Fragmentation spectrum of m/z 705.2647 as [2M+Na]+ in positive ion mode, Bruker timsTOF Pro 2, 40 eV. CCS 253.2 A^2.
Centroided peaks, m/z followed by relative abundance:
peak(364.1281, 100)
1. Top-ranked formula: C18H19N3O4
2. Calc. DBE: 11
